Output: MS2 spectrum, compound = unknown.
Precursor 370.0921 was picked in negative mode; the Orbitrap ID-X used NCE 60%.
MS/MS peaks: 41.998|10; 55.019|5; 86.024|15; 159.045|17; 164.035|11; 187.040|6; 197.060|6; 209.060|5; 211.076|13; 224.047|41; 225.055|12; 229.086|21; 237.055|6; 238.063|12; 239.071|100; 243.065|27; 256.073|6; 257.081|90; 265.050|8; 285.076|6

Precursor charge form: [M-H]-
Neutral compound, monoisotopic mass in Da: 371.1005
Elemental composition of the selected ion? C19H16NO7-
Lost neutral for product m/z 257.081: C4H3NO3
Which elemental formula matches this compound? C19H17NO7
Substructures: amide; ketone; phenol; alcohol; benzene ring
Compound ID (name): Incyclinide
Structural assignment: NC(=O)C1=C(O)C2(O)C(=O)C3=C(O)c4c(O)cccc4CC3CC2CC1=O
